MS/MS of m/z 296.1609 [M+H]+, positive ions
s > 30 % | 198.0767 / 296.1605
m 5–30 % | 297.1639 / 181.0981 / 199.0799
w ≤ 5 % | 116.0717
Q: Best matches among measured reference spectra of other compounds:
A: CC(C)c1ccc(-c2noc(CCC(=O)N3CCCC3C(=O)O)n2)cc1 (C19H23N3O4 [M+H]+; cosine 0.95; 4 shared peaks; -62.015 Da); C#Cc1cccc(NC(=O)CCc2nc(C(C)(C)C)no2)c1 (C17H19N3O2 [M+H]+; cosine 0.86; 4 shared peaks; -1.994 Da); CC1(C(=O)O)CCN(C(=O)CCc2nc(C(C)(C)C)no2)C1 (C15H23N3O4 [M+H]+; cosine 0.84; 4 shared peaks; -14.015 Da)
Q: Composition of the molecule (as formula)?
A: C14H21N3O4
Q: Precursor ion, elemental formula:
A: C14H22N3O4+
Q: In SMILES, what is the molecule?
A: CC(C)(C)c1noc(CCC(=O)N2CCC(C(=O)O)C2)n1
Q: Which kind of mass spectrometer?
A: Bruker timsTOF Pro 2
Q: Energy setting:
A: 20 eV
Q: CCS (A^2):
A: 172.1
